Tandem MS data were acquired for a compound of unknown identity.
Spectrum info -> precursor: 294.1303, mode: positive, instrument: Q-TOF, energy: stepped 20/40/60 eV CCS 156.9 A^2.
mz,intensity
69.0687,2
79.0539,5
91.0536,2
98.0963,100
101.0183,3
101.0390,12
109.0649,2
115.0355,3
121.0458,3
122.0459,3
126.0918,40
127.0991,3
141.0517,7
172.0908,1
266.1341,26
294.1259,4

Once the [M+H-NH3]+ adduct is accounted for, M = 294.1303 + 16.0193 = 310.1496 Da.
Mass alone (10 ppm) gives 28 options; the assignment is C16H20F2N2O2, error +0.9 ppm, RDBE 7.
Major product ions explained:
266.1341 C15H18F2NO+, loss of carbon monoxide (CO)
141.0517 C8H7F2+, loss of C8H11NO2
126.0918 C7H12NO+, loss of C9H6F2O
115.0355 C6H5F2+, loss of C10H13NO2
101.0390 C8H5+, loss of C8H13F2NO2
98.0963 C6H12N+, loss of C10H6F2O2
79.0539 C6H7+, loss of C10H11F2NO2
Annotated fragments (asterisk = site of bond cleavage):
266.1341 *C1CCC(C)N(C(=O)CCc2cccc(F)c2F)C1
141.0517 *CCc1cccc(F)c1F
115.0355 *c1cccc(F)c1F
98.0963 *C1CCC(C)N(*)C1
Structure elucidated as CC1CCC(C(N)=O)CN1C(=O)CCc1cccc(F)c1F; its formula is C16H20F2N2O2.
